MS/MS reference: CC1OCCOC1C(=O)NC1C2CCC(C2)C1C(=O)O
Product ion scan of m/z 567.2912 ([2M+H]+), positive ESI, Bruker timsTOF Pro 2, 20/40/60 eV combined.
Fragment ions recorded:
121.0651 16 C8H9O+
138.0928 6 C8H12NO+
266.1394 100 C14H20NO4+
284.1499 82 C14H22NO5+
